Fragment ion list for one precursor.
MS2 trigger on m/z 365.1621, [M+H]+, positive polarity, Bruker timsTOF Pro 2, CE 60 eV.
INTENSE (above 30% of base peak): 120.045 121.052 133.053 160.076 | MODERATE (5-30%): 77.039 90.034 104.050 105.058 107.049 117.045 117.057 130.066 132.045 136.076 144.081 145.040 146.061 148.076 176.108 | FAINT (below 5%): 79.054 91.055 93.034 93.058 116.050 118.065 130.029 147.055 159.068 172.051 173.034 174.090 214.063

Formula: C20H20N4O3. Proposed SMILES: COc1ccccc1N1CCC(NC(=O)c2n[nH]c(=O)c3ccccc23)C1.
